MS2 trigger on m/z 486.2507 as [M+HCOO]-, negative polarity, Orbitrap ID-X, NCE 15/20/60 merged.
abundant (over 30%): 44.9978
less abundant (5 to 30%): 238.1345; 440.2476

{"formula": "C27H31N5O", "smiles": "O=C(NCCN1CCc2ccccc2C1)c1ccnc(N2CCNC(c3ccccc3)C2)c1", "name": "2-(3-PHENYLPIPERAZIN-1-YL)-N-[2-(1,2,3,4-TETRAHYDROISOQUINOLIN-2-YL)ETHYL]PYRIDINE-4-CARBOXAMIDE"}
